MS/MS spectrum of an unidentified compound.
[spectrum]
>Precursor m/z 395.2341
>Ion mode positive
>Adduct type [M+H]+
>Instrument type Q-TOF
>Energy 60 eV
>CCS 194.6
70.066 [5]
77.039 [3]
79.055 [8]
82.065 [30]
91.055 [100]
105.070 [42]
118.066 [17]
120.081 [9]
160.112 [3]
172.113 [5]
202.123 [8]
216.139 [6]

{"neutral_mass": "394.2256", "precursor_ion": "C24H31N2O3+", "fragments": "120.081 C8H10N+; 118.066 C8H8N+; 105.070 C8H9+; 91.055 C7H7+; 82.065 C5H8N+", "diagnostic_ions": "91.055 = benzyl/tropylium; 77.039 = phenyl", "formula": "C24H30N2O3", "rdbe": "11", "groups": "amide; benzene ring; piperidine", "name": "N-[1-(2-ethoxy-2-phenylacetyl)piperidin-4-yl]-3-phenylpropanamide", "smiles": "CCOC(C(=O)N1CCC(NC(=O)CCc2ccccc2)CC1)c1ccccc1"}
